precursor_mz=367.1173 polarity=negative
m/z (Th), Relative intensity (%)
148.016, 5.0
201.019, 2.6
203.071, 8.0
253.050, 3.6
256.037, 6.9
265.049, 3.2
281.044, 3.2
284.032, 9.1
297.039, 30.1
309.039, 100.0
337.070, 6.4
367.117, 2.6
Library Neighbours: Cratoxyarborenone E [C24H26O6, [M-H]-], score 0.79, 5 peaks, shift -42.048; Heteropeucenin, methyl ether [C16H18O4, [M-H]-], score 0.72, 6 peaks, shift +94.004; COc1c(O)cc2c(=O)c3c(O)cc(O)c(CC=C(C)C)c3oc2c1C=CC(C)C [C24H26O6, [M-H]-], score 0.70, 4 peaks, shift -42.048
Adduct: [M-H]-
Neutral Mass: 368.1260
Candidate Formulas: C14H25FN2O4S2 (+1.6 ppm), C9H20F4N6O3S (-2.2 ppm), C11H18F2N6O6 (-2.7 ppm), C17H16N6O4 (+3.5 ppm), C21H20O6 (-3.8 ppm); 53 CHNOPSFCl formulas within 5 ppm
Formula: C21H20O6
Fragments: 337.070 C19H13O6-, 297.039 C16H9O6-, 284.032 C15H8O6-, 256.037 C14H8O5-, 253.050 C15H9O4-
Class: Phenylpropanoids and polyketides > Isoflavonoids > Hydroxyisoflavonoids
Smiles: c1(-c2cc3c(OC)c(CC=C(C)C)c(O)cc3oc2=O)ccc(O)cc1O
Name: Glycycoumarin
Main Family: Fabaceae
Instrument: Orbitrap ID-X
Collision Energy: NCE 45
